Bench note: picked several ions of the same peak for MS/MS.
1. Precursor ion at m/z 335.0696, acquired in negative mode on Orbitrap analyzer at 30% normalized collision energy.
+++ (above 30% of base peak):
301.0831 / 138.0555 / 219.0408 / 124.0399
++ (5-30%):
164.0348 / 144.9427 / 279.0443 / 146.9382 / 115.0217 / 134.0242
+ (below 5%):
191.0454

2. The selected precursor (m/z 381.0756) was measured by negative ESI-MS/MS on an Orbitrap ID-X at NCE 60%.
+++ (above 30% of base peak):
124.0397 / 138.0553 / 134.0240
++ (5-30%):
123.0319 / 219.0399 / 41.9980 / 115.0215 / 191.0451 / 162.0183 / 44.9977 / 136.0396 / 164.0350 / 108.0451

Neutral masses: 336.0769 from 335.0696 as [M-H]-, 336.0774 from 381.0756 as [M+HCOO]-.
FORMULA	C15H16N2O5S
FRAGMENTS	from the [M+HCOO]- precursor, 219.0399 C10H7N2O4-; 138.0553 C7H8NO2-; 134.0240 C7H4NO2-; 124.0397 C6H6NO2-; 123.0319 C6H5NO2-
SMILES	CC1SC(C)C(=O)N(CC(=O)Nc2ccc3c(c2)OCO3)C1=O
